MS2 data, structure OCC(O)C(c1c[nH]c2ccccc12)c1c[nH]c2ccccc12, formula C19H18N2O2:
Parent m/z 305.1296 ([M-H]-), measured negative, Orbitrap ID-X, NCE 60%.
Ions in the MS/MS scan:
<mzs>116.0503 128.0502 130.0656 230.0836 243.0915</mzs>
<intensities>1.00 0.02 0.03 0.03 0.10</intensities>
